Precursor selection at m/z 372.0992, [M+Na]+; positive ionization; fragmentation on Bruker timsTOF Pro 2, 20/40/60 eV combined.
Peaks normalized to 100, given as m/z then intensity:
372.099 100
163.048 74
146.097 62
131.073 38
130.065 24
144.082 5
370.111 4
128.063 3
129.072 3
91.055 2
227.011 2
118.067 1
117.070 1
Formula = C16H19N3O4S
Smiles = CCOC(=O)c1cn[nH]c1S(=O)(=O)N1CCCc2cc(C)ccc21
Name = ethyl 5-[(6-methyl-1,2,3,4-tetrahydroquinolin-1-yl)sulfonyl]-1H-pyrazole-4-carboxylate
